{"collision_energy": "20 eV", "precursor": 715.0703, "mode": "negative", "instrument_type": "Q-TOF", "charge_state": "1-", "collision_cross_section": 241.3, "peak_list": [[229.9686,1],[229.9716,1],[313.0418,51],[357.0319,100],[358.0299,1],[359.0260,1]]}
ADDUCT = [2M-H]-
FORMULA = C14H15ClN2O5S
SMILES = O=C(O)c1ccc(S(=O)(=O)N2CC(=O)N(CC3CC3)C2)cc1Cl
